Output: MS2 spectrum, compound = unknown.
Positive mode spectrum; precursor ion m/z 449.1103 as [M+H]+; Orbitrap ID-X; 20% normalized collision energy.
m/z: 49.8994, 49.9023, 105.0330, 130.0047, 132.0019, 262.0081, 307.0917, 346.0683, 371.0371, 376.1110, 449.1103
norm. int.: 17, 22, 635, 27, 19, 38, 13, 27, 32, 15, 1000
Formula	C23H20N4O2S2
Name	N-(4-(4-methoxyphenyl)-5-methyl-3-[2-(methylsulfanyl)-5-pyrimidinyl]-1,3-thiazol-2(3H)-ylidene)benzamide
Smiles	COc1ccc(-c2c(C)sc(=NC(=O)c3ccccc3)n2-c2cnc(SC)nc2)cc1
